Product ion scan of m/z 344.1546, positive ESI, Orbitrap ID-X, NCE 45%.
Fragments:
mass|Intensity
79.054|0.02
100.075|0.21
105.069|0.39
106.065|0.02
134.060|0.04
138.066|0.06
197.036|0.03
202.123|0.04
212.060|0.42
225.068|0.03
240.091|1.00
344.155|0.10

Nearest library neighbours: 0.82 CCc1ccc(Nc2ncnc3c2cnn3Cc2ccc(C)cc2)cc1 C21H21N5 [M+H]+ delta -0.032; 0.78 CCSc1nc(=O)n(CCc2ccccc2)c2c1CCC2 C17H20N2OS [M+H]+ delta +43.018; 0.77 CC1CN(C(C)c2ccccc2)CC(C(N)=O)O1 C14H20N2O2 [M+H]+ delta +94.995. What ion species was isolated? [M+H]+. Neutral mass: 343.1467. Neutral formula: C17H21N5OS. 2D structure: CCn1c(SCCc2ccccc2)nnc1-c1cn(C)nc1OC.
